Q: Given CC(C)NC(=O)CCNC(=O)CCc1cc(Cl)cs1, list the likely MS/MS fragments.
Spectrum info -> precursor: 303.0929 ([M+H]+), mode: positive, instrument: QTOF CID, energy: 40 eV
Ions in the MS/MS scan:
m/z 72.044 (I=44) <C3H6NO+> | m/z 111.026 (I=3) <C6H7S+> | m/z 114.092 (I=38) <C6H12NO+> | m/z 130.972 (I=100) <C5H4ClS+> | m/z 131.118 (I=11) <C6H15N2O+> | m/z 144.988 (I=10) <C6H6ClS+> | m/z 172.983 (I=41) <C7H6ClOS+>
Ion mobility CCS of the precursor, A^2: 165.3
